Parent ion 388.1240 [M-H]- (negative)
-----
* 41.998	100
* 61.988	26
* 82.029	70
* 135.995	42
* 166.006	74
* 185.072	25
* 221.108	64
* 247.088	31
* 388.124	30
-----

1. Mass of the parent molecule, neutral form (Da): 389.1306
2. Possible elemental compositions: C14H29Cl2N3O3S (+1.6 ppm), C20H21ClFN3O2 (+1.7 ppm), C18H26ClFNO3P (-2.6 ppm), C26H16FN3 (-4.0 ppm); 57 CHNOPSFCl formulas within 5 ppm
3. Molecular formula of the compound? C20H21ClFN3O2
4. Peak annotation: 247.088 C13H12FN2O2-, 185.072 C11H9N2O-, 82.029 C4H4NO-, 41.998 CNO-
5. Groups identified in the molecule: lactam, urea, benzene ring, aryl fluoride, aryl chloride
6. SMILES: O=C(NCc1ccc(Cl)cc1)NCC1CC(=O)N(Cc2ccc(F)cc2)C1
7. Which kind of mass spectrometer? Orbitrap ID-X
8. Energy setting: 30% (normalized)
